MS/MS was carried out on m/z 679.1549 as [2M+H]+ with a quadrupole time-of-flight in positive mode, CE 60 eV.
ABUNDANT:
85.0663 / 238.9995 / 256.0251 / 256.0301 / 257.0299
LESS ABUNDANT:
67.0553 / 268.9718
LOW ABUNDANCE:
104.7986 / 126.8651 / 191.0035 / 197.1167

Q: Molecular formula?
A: C13H16F3NO4S
Q: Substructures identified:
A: methoxy; sulfonamide; benzene ring; trifluoromethyl
Q: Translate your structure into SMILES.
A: COc1cc(C(F)(F)F)cc(S(=O)(=O)NC2CCCOC2)c1
